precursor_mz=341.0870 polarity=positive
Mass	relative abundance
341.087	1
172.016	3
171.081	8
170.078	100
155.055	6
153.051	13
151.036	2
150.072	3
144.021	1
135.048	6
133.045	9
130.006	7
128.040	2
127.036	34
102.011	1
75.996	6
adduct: [M+H]+
candidate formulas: C16H15ClF2N2O2 (+2.1 ppm), C11H15F3N4O3S (-5.8 ppm), C13H13FN4O6 (-6.4 ppm), C15H17ClN2O5 (-8.5 ppm); 101 CHNOPSFCl formulas within 10 ppm
formula: C16H15ClF2N2O2
fragments: 170.078 C9H10F2N+, 153.051 C9H7F2+, 127.036 C7H5F2+
smiles: Cc1noc(Cl)c1CCC(=O)NC1CC1c1c(F)cccc1F
instrument: Bruker timsTOF Pro 2
collision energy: stepped 20/40/60 eV
ccs: 170.9
